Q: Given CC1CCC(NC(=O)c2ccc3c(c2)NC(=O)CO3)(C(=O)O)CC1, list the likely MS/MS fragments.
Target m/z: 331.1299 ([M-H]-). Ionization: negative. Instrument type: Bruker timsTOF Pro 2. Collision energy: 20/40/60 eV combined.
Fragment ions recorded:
-----
106.0301,27
148.0408,41
245.1292,4
285.1241,2
287.1403,43
331.1305,100
-----
